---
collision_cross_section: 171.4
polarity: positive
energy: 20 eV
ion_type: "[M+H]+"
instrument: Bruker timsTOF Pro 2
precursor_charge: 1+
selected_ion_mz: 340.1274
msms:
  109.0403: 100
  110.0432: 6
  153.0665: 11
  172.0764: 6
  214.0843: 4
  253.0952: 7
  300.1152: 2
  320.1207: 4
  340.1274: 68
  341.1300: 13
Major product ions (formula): 320.1207 C16H16F2N3O2+, 214.0843 C11H11F3N+, 153.0665 C7H9N2O2+. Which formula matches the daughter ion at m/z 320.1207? C16H16F2N3O2+. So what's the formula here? C16H16F3N3O2. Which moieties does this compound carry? amide, benzene ring, morpholine, pyrazole, trifluoromethyl. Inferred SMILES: Cn1cc(C(=O)N2CCOC(c3ccccc3C(F)(F)F)C2)cn1.
